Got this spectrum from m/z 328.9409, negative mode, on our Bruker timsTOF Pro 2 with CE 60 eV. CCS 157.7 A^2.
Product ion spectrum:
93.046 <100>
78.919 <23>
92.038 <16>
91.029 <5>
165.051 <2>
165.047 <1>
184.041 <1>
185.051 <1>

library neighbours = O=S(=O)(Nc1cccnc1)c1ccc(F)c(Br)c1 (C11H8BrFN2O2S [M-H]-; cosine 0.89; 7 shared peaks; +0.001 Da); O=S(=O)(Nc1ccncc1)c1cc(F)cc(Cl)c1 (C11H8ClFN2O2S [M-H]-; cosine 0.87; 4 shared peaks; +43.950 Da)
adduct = [M-H]-
formula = C11H8BrFN2O2S
smiles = O=S(=O)(Nc1ccncc1)c1ccc(F)c(Br)c1
